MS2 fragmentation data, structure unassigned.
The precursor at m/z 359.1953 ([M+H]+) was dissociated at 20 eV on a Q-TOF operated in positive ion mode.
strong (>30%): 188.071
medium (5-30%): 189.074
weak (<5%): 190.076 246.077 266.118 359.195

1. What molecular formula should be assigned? C20H26N2O4
2. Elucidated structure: CC1CC(C)CN(C(=O)COC(=O)c2ccc(N3CCCC3=O)cc2)C1
3. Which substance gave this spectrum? 2-(3,5-dimethylpiperidin-1-yl)-2-oxoethyl 4-(2-oxopyrrolidin-1-yl)benzoate
